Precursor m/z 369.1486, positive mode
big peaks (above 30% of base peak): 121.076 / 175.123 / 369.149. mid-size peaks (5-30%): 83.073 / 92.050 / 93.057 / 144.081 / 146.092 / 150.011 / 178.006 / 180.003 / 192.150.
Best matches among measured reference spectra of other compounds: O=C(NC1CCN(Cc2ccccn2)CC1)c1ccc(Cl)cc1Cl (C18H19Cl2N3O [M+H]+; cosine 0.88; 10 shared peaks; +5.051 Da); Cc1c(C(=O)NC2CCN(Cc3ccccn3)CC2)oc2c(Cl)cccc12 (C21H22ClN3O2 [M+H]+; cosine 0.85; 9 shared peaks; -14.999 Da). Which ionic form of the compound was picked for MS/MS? [M+H]+. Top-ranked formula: C20H21ClN4O. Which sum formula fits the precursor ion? C20H22ClN4O+. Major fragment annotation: 178.006 C9H5ClNO+, 175.123 C11H15N2+, 121.076 C7H9N2+, 93.057 C6H7N+, 92.050 C6H6N+. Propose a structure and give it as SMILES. O=C(NC1CCN(Cc2ccccn2)CC1)c1[nH]c2ccccc2c1Cl. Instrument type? Bruker timsTOF Pro 2. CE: stepped 20/40/60 eV. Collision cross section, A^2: 193.0.
